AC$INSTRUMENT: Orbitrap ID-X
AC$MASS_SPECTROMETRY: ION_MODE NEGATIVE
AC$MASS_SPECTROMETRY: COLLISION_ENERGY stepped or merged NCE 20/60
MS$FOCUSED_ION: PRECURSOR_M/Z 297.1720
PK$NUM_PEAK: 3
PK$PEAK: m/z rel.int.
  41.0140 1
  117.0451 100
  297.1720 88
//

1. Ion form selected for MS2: [M-H]-
2. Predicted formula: C17H22N4O
3. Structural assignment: CN1C2CCCC1CC(NC(=O)c1n[nH]c3ccccc13)C2
